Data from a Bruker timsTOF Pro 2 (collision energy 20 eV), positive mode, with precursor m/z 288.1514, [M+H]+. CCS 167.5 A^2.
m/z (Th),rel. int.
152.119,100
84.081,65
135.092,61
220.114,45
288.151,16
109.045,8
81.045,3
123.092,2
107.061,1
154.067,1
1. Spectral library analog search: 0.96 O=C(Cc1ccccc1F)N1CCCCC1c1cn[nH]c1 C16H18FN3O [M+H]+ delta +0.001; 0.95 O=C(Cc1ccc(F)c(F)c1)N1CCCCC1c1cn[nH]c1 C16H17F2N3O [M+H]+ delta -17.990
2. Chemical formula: C16H18FN3O
3. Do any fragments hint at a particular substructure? 109.045 = fluorobenzyl; 84.081 = tetrahydropyridinium (piperidine type)
4. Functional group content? amide; benzene ring; piperidine; pyrazole; aryl fluoride
5. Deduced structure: c1cc(CC(=O)N2CCCCC2c2cn[nH]c2)ccc1F
